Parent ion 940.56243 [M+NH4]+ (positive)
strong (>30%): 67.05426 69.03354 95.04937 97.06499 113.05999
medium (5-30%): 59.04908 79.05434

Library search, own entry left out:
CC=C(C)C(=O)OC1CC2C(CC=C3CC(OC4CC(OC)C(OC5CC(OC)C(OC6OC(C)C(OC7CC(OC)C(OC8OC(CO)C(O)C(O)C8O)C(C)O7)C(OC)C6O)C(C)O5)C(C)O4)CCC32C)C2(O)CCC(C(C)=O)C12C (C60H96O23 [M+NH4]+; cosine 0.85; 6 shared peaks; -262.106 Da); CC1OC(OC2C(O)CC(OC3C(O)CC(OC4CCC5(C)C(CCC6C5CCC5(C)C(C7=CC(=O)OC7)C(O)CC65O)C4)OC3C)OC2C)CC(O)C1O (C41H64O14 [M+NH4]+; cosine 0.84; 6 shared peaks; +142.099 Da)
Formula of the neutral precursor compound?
C49H78O16
Give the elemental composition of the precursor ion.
C49H82NO16+
Formula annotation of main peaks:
97.06499 C6H9O+; 95.04937 C6H7O+; 69.03354 C4H5O+
What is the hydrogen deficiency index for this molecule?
11
To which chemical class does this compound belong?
Steroids and steroid derivatives
NP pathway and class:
Terpenoids; Steroids; Pregnane steroids
Functional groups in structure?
ester; ketone; alcohol; methoxy; steroid-type tetracycle
What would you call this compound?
Qingyangshengenin B
Compound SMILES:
COC1CC(OC2C(C)OC(OC3C(C)OC(OC4CCC5(C)C(=CCC6(O)C5CC(OC(=O)C=C(C)C(C)C)C5(C)C(O)(C(C)=O)CCC65O)C4)CC3OC)CC2OC)OC(C)C1O
Producing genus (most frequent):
Cynanchum
Which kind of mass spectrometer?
Orbitrap ID-X
CE:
60% (normalized)
